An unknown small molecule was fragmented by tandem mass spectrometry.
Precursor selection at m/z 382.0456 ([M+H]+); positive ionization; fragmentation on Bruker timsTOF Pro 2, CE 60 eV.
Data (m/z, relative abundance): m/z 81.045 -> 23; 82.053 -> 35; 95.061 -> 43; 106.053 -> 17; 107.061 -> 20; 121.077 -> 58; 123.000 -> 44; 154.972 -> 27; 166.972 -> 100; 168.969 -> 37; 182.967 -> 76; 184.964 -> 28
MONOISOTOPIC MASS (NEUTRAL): 381.0372
Give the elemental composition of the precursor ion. C16H17ClN3O2S2+
Proposed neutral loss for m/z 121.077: C9H8ClNO2S2
Predicted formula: C16H16ClN3O2S2
Assigned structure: O=S(=O)(c1csc2ccc(Cl)cc12)N1CCCCC1c1ncc[nH]1
